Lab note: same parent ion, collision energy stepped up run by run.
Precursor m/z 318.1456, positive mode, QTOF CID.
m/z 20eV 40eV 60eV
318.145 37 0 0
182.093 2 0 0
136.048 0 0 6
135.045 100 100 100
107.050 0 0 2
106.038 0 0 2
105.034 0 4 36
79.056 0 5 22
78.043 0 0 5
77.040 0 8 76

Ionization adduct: [M+H]+. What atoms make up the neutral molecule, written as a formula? C16H19N3O4. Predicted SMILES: Cc1nnc(C2CN(Cc3cccc4c3OCO4)CC(C)O2)o1.
